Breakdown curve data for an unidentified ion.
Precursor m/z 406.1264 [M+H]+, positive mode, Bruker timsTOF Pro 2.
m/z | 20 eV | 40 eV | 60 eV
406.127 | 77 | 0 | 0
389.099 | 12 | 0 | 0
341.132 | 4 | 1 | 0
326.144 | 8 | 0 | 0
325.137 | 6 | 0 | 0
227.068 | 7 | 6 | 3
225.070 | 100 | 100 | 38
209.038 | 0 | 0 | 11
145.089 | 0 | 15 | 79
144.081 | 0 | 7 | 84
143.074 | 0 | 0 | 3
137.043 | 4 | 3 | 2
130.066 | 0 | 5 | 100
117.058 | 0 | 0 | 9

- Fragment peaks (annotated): 389.099 C19H21N2O3S2+; 209.038 C9H9N2O2S+; 145.089 C10H11N+; 144.081 C10H10N+; 130.066 C9H8N+
- Which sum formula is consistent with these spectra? C19H23N3O3S2
- Propose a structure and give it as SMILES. CC1Cc2cc(S(N)(=O)=O)ccc2N1CC(=O)N1CCCC1c1cccs1
